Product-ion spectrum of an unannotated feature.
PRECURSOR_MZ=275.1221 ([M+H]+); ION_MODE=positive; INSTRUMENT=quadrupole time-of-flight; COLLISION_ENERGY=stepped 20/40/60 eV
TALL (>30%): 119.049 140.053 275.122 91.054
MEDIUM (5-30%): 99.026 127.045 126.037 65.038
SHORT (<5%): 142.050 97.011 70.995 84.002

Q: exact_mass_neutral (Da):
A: 274.1140
Q: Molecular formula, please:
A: C15H18N2OS
Q: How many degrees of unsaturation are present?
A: 8
Q: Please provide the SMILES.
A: Cc1ccc(C(=O)NCCc2sc(C)nc2C)cc1
Q: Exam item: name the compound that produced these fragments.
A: N-[2-(2,4-dimethyl-1,3-thiazol-5-yl)ethyl]-4-methylbenzamide
